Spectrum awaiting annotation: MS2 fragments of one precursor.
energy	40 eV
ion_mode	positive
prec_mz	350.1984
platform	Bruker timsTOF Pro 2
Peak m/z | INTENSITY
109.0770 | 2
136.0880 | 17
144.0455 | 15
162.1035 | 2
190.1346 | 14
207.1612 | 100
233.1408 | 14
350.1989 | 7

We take [M+H]+, so the intact neutral weighs 350.1984 - 1.0073 = 349.1911 Da.
Taking C20H23N5O from the 27 candidates at 10 ppm (+2.5 ppm error, RDBE 12).
Product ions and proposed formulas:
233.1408 C12H17N4O+, loss of C8H7N
207.1612 C11H19N4+, loss of C9H5NO
190.1346 C11H16N3+, loss of C9H8N2O
144.0455 C9H6NO+, loss of C11H18N4
136.0880 C7H10N3+, loss of C13H14N2O
Substructures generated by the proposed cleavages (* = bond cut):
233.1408 *C(=O)NC1CCN(c2cc(C)nc(C)n2)CC1
207.1612 *NC1CCN(c2cc(C)nc(C)n2)CC1
190.1346 *C1CCN(c2cc(C)nc(C)n2)CC1
144.0455 *C(=O)c1cc2ccccc2[nH]1
The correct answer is N-[1-(2,6-dimethylpyrimidin-4-yl)piperidin-4-yl]-1H-indole-2-carboxamide, C20H23N5O, SMILES Cc1cc(N2CCC(NC(=O)c3cc4ccccc4[nH]3)CC2)nc(C)n1.
